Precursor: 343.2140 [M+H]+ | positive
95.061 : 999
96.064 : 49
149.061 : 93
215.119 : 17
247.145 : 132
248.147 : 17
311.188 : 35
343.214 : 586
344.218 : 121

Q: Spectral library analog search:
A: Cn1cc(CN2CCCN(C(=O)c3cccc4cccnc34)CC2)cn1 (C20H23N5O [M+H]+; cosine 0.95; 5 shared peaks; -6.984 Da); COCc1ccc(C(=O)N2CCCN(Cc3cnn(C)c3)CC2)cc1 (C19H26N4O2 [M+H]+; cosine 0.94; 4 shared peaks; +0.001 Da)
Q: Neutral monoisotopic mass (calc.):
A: 342.2056
Q: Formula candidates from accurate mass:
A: C18H31ClN2O2 (-2.0 ppm), C11H28ClFN8O (+2.5 ppm), C10H28FN8O2P (+3.0 ppm), C19H26N4O2 (+3.4 ppm), C16H30N4O2S (-6.5 ppm); 32 CHNOPSFCl formulas within 10 ppm
Q: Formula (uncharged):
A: C19H26N4O2
Q: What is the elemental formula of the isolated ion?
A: C19H27N4O2+
Q: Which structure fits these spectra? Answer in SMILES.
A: COCc1ccccc1C(=O)N1CCCN(Cc2cnn(C)c2)CC1
Q: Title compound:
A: 1-[2-(methoxymethyl)benzoyl]-4-[(1-methyl-1H-pyrazol-4-yl)methyl]-1,4-diazepane
Q: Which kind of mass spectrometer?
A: Bruker timsTOF Pro 2
Q: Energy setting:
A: 20 eV
Q: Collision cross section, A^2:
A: 176.4
